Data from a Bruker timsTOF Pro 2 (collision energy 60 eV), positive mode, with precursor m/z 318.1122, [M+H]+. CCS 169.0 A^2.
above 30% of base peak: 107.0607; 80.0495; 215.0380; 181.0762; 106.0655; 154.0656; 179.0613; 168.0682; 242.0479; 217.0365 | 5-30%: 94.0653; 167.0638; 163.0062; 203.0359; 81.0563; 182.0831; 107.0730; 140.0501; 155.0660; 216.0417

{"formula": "C15H16ClN5O", "smiles": "COC1CN(c2cccc(Cl)c2C#N)CC1c1cn(C)nn1", "name": "2-chloro-6-[(3S,4S)-3-methoxy-4-(1-methyl-1H-1,2,3-triazol-4-yl)pyrrolidin-1-yl]benzonitrile"}
